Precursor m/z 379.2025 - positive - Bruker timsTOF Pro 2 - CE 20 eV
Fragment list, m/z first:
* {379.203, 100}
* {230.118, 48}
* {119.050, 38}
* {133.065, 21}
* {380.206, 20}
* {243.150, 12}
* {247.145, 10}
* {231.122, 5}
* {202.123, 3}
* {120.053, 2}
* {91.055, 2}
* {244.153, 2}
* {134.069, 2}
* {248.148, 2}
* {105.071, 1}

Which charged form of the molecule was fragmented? [M+H]+. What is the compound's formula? C23H26N2O3. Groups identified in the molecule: amide, benzene ring, piperidine. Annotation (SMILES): Cc1ccc(C(=O)N2CCCC(C(=O)NCc3ccc4c(c3)COC4)C2)cc1.
